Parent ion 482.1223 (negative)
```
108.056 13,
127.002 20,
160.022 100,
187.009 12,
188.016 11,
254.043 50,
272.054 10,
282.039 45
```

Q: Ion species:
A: [M+Cl]-
Q: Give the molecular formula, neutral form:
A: C24H22FN5OS
Q: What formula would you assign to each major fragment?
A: 254.043 C15H9FNS-, 108.056 C5H6N3-
Q: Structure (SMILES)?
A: S(c1cccc(F)c1)c1[nH]c2ccccc2c1CC(=O)N1CCN(c2ncccn2)CC1
Q: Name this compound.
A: 2-{2-[(3-FLUOROPHENYL)SULFANYL]-1H-INDOL-3-YL}-1-[4-(PYRIMIDIN-2-YL)PIPERAZIN-1-YL]ETHAN-1-ONE
Q: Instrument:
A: Orbitrap ID-X
Q: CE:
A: 60% (normalized)
